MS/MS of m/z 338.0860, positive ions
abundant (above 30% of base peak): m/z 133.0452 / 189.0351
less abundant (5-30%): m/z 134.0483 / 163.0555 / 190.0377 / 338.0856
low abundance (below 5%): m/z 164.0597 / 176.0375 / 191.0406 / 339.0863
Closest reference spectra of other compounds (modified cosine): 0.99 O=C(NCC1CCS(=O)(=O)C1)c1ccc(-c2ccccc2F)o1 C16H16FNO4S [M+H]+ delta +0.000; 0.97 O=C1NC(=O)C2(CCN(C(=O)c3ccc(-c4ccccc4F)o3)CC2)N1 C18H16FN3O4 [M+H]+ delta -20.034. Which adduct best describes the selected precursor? [M+H]+. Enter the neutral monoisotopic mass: 337.0784. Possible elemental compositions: C16H16FNO4S (+0.9 ppm), C13H21Cl2N3OS (+1.4 ppm), C13H17F2NO5S (-2.5 ppm), C9H20ClNO10 (+3.4 ppm), C9H13F2N7O3S (+5.5 ppm); 81 CHNOPSFCl formulas within 10 ppm. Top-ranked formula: C16H16FNO4S. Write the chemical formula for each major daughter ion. 189.0351 C11H6FO2+; 163.0555 C10H8FO+; 133.0452 C9H6F+. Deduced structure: O=C(NCC1CCS(=O)(=O)C1)c1ccc(-c2ccc(F)cc2)o1. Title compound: N-[(1,1-dioxo-1lambda6-thiolan-3-yl)methyl]-5-(4-fluorophenyl)furan-2-carboxamide. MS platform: Bruker timsTOF Pro 2. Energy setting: stepped 20/40/60 eV. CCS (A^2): 179.0.
